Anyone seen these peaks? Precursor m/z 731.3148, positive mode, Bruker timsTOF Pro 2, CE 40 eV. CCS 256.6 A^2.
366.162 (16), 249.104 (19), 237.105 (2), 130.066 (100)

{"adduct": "[2M+H]+", "formula": "C21H20FN3O2", "fragments": "366.162 C21H21FN3O2+", "rdbe": "13", "name": "1-(4-fluorophenyl)-N-[(1H-indol-2-yl)methyl]-N-methyl-5-oxopyrrolidine-3-carboxamide", "smiles": "CN(Cc1cc2ccccc2[nH]1)C(=O)C1CC(=O)N(c2ccc(F)cc2)C1"}
